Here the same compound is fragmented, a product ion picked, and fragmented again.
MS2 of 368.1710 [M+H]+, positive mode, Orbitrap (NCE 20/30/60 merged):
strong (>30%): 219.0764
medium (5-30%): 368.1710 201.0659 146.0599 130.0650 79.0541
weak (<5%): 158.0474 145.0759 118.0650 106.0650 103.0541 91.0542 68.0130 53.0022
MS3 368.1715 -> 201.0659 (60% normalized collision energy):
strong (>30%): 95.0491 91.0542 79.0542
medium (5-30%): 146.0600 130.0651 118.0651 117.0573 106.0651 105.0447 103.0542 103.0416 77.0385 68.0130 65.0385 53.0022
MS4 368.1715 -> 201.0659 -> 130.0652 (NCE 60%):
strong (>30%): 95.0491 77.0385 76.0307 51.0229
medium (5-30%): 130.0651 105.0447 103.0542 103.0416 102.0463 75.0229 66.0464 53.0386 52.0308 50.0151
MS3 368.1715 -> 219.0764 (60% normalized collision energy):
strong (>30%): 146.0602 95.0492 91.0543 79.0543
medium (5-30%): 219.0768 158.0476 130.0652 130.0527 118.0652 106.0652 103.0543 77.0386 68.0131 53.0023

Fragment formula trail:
C19H22N5O3+ -(C8H13N3O)-> C11H9N2O2+
What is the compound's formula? C19H21N5O3
Deduced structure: Cc1ccc(-n2[nH]c(C(=O)N3CCC(c4nc(C)no4)CC3)cc2=O)cc1
